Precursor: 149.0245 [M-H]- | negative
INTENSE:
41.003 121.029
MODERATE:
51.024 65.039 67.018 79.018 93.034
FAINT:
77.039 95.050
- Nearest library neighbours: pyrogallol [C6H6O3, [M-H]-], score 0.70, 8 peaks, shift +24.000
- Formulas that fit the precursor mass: C8H6O3 (+0.5 ppm), C6H8F2S (+2.0 ppm)
- Based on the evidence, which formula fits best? C8H6O3
- What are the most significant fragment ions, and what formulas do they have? 121.029 C7H5O2-, 93.034 C6H5O-, 79.018 C5H3O-, 65.039 C5H5-, 41.003 C2HO-
- Losses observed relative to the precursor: CO (carbon monoxide) to 121.029
- Please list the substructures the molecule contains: ketone; phenol; benzene ring
- SMILES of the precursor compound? O=C1COc2cc(O)ccc21
- Identity: 6-hydroxybenzofuran-3(2H)-one
- MS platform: Orbitrap ID-X
- Collision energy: NCE 60
